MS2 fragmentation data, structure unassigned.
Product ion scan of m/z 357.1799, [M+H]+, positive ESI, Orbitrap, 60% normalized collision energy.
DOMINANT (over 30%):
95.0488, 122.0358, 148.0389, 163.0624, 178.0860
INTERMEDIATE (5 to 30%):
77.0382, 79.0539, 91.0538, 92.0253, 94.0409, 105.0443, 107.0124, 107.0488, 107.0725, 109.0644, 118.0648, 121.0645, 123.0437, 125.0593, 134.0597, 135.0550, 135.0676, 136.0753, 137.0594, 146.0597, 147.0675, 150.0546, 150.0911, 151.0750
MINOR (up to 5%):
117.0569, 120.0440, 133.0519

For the [M+H]+ case the neutral comes to 357.1799 - 1.0073 = 356.1726 Da.
Of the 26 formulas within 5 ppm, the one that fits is C20H24N2O4 (-2.8 ppm, RDBE 10).
Assign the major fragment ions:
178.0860 C10H12NO2+, loss of C10H13NO2
163.0624 C9H9NO2+, loss of C11H16NO2
125.0593 C7H9O2+, loss of C13H16N2O2
122.0358 C7H6O2+, loss of C13H19N2O2
95.0488 C6H7O+, loss of C14H18N2O3
Correct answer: COc1ccc(C(C)=NN=C(C)c2ccc(OC)cc2OC)c(OC)c1 with formula C20H24N2O4
